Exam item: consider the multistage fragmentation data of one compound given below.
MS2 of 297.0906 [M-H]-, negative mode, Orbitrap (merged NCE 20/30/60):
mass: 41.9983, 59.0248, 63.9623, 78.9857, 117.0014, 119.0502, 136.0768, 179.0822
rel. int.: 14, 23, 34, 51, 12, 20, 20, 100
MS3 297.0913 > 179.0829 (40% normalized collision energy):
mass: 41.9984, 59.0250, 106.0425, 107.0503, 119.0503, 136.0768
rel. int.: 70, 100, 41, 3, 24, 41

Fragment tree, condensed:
C13H17N2O4S- -(C4H6O2S)-> C9H11N2O2-
FORMULA	C13H18N2O4S
SMILES	O=C(NCCc1ccc(O)cc1)NC1CCS(=O)(=O)C1
